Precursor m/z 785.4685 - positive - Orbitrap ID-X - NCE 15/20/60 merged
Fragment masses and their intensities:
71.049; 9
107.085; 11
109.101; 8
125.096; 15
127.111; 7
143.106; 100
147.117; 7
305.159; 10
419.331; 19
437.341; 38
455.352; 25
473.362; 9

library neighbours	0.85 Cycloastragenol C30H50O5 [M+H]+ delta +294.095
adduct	[M+H]+
formula	C41H68O14
fragments	455.352 C30H47O3+, 437.341 C30H45O2+, 419.331 C30H43O+
class	Steroids and steroid derivatives
name	Isoastragaloside IV
smiles	CC(C)(OC1OC(CO)C(O)C(O)C1O)C1CCC(C)(C2C(O)CC3(C)C4CC(O)C5C(C)(C)C(OC6OCC(O)C(O)C6O)CCC56CC46CCC23C)O1
main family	Fabaceae
